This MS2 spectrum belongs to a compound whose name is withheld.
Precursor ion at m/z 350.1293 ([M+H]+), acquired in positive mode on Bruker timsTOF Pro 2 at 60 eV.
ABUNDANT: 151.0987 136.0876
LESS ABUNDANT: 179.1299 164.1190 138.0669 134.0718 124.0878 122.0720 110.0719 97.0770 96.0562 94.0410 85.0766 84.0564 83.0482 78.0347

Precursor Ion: C15H20N5O3S+
Fragments: 151.0987 C7H11N4+, 136.0876 C7H10N3+, 96.0562 C4H6N3+
Formula: C15H19N5O3S
Smiles: C1CC(NS(=O)(=O)c2ccccn2)C(=O)N(c2ccnn2CC)C1
